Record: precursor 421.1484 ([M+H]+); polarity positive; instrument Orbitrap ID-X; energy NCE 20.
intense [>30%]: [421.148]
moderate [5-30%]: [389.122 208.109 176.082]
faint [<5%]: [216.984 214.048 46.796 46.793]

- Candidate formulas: C20H19F3N4O3 (+0.5 ppm), C18H21F5N4S (+1.0 ppm), C22H23ClF2N2O2 (-1.2 ppm), C12H23F3N6O5S (+2.0 ppm), C9H22ClF5N8O3 (-2.9 ppm); 100 CHNOPSFCl formulas within 5 ppm
- What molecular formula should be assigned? C20H19F3N4O3
- Peak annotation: 389.122 C19H16F3N4O2+, 208.109 C10H14N3O2+, 176.082 C9H10N3O+
- Unsaturation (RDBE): 12
- Structure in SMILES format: c1(-c2ccccc2)nc(C(=O)Nc2ccc(N(C)CCOC)nc2)c(C(F)(F)F)o1
- Can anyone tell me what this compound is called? DGAT1-IN-3
